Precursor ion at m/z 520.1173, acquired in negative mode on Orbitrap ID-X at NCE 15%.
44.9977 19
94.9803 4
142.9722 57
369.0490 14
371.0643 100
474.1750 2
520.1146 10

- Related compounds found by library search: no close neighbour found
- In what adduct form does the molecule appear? [M+HCOO]-
- What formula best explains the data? C20H30ClN3O2S3
- Which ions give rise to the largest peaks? 369.0490 C16H18ClN2O2S2-, 142.9722 C6H4ClS-
- Connectivity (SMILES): CN(C)CCSSCCNC(=O)C1CCN(C(=O)CSc2ccc(Cl)cc2)CC1
- Assigned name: 6H05
